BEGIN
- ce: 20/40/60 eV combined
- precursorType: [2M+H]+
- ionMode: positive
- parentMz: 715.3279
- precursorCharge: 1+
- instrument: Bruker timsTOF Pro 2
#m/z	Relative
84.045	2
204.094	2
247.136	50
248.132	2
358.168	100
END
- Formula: C18H20FN5O2
- IHD? 11
- Structural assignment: O=C1CCC(C(=O)N2CCN(c3cc(-c4ccccc4F)n[nH]3)CC2)N1
